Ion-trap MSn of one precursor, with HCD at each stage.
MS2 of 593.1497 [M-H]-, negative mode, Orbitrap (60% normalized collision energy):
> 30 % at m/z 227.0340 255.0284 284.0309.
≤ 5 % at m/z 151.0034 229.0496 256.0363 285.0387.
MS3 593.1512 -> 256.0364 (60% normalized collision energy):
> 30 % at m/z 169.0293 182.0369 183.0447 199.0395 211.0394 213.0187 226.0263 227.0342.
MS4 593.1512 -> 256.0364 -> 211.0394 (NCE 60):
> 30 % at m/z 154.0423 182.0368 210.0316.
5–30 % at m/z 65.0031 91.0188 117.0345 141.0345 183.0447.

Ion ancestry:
C27H29O15- -(C13H21O10)-> C14H8O5- -(CHO2)-> C13H7O3-
Question: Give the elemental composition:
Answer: C27H30O15
Question: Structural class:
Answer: Phenylpropanoids and polyketides > Flavonoids > Flavonoid glycosides
Question: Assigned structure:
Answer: CC1OC(OC2C(Oc3cc(O)c4c(=O)c(O)c(-c5ccc(O)cc5)oc4c3)OC(CO)C(O)C2O)C(O)C(O)C1O
Question: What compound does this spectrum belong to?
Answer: kaempferol-7-O-hexosyl(1-2)deoxyhexoside
